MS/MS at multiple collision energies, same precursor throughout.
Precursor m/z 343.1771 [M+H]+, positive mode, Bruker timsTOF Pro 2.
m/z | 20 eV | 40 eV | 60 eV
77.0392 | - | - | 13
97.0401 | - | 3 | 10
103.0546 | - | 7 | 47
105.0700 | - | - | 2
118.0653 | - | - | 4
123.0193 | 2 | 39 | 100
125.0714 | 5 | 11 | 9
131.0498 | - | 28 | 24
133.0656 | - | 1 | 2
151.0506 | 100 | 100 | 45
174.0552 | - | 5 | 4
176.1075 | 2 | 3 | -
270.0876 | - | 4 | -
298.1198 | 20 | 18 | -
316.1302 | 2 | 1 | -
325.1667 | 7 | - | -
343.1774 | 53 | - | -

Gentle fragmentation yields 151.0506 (C7H7N2O2+) as the main ion, while stronger fragmentation makes 123.0193 (C5H3N2O2+) the main ion.
Fragments	298.1198 C16H16N3O3+; 151.0506 C7H7N2O2+; 131.0498 C9H7O+; 125.0714 C6H9N2O+; 123.0193 C5H3N2O2+; 103.0546 C8H7+; 97.0401 C4H5N2O+; 77.0392 C6H5+
Formula	C18H22N4O3
Smiles	CN(C)C(=O)c1cccc(CCNC(=O)c2cnn3c2OCCC3)c1
